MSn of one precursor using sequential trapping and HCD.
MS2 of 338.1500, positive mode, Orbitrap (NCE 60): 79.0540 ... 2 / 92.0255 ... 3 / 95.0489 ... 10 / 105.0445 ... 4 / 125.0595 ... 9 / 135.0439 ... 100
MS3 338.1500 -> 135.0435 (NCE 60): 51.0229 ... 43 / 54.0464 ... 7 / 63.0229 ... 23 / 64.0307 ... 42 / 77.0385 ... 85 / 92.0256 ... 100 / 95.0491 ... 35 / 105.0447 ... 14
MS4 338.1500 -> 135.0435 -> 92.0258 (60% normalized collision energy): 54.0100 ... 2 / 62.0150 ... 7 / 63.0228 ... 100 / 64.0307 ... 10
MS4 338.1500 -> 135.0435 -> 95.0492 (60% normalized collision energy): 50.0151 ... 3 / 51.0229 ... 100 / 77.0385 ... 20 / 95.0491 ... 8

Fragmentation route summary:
C19H20N3O3+ -(C11H13N3O)-> C8H7O2+ -(C2H3O)-> C6H4O+
C19H20N3O3+ -(C11H13N3O)-> C8H7O2+ -(C2O)-> C6H7O+
Question: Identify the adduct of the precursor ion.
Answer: [M+H]+
Question: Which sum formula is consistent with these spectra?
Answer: C19H19N3O3
Question: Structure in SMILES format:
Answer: COc1ccc(C(=O)Nc2nnc(Cc3ccc(C)cc3C)o2)cc1
